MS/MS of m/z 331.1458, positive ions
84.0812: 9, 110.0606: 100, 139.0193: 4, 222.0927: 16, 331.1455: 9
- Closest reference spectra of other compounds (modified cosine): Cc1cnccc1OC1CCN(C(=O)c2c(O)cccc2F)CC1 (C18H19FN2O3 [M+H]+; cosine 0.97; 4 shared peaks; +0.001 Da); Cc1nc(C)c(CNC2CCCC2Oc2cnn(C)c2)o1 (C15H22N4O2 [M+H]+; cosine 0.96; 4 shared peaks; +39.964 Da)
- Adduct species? [M+H]+
- What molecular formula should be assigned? C18H19FN2O3
- Give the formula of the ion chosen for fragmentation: C18H20FN2O3+
- Give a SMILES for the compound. Cc1cnccc1OC1CCN(C(=O)c2cccc(F)c2O)CC1
- Which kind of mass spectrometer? Bruker timsTOF Pro 2
- Energy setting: 20 eV
- Collision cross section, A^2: 181.0
